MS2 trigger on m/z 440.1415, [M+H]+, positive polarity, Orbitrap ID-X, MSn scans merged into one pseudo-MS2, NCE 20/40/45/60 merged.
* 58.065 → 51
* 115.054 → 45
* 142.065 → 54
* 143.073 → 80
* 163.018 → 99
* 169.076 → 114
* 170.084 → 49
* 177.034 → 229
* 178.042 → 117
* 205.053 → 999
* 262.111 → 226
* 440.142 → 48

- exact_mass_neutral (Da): 439.1331
- What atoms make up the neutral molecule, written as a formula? C23H23Cl2N5
- Which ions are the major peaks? 262.111 C14H17ClN3+, 205.053 C11H10ClN2+, 169.076 C11H9N2+, 163.018 C9H6ClN+, 142.065 C10H8N+
- In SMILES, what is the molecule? CN(CCNc1ccnc2cc(Cl)ccc12)CCNc1ccnc2cc(Cl)ccc12
